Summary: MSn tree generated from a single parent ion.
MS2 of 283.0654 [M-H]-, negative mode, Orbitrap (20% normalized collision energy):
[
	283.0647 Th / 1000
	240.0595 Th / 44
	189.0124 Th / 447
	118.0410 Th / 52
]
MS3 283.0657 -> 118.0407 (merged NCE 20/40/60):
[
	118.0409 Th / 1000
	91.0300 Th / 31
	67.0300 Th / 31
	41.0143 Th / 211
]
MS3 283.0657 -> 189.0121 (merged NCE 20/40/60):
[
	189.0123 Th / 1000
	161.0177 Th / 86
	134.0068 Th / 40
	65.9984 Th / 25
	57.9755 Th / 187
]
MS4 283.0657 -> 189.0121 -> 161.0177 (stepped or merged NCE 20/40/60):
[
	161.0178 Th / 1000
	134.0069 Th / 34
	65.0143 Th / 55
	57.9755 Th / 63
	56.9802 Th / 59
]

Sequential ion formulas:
C14H11N4OS- -(C5H6N2)-> C9H5N2OS- -(CO)-> C8H5N2S-
FORMULA: C14H12N4OS
CLASS: Benzodiazines
SMILES: c1(Sc2ccncc2)c(C)ccc2[nH]c(N)nc(=O)c12
NAME: Nolatrexed
